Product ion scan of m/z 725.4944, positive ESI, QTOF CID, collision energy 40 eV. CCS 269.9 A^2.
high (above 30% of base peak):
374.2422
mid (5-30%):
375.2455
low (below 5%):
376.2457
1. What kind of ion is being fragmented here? [2M+Na]+
2. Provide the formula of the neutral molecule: C19H33N3O3
3. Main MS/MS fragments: 374.2422 C19H33N3NaO3+
